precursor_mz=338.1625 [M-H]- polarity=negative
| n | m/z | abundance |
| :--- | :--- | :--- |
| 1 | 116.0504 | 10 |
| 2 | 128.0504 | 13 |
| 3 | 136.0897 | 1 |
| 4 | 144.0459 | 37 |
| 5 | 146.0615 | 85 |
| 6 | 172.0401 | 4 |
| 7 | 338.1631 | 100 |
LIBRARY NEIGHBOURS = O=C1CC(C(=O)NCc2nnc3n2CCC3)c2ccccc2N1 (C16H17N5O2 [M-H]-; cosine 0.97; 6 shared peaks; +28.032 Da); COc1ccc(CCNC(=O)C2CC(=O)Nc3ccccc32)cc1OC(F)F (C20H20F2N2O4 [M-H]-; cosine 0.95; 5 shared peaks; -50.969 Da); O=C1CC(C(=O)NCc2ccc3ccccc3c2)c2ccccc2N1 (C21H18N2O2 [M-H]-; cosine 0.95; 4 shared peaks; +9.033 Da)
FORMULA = C18H21N5O2
PRECURSOR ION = C18H20N5O2-
SMILES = O=C1CC(C(=O)NCc2nnc3n2CCCCC3)c2ccccc2N1
INSTRUMENT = Bruker timsTOF Pro 2
COLLISION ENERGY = 20/40/60 eV combined
CCS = 176.2
